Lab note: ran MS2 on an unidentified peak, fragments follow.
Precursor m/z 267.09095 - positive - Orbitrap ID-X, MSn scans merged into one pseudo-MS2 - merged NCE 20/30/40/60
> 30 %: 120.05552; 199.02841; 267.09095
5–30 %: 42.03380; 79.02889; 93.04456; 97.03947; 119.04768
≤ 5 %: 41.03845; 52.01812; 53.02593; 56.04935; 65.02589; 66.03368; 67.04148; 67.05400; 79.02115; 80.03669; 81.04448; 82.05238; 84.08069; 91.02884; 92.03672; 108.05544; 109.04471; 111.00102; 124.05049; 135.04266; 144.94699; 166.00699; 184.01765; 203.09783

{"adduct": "[M+H]+", "formula": "C11H14N4O2S", "smiles": "C1(CC)CC1NS(=O)(=O)c1cnc2cccnn12", "name": "N-[(1R,2R)-2-ethylcyclopropyl]imidazo[1,2-b]pyridazine-3-sulfonamide"}
